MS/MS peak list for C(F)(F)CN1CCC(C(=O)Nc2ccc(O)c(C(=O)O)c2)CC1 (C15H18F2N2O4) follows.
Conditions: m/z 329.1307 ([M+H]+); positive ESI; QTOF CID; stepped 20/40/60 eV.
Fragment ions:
92.0311 : 4% [C3H4F2N+] | 118.0655 : 4% [C8H8N+] | 120.0623 : 8% [C5H8F2N+] | 148.0935 : 34% [C7H12F2N+] | 158.0777 : 13% [C8H10F2N+] | 176.0885 : 100% [C8H12F2NO+] | 311.1205 : 10% [C15H17F2N2O3+] | 329.1314 : 42% [C15H19F2N2O4+]
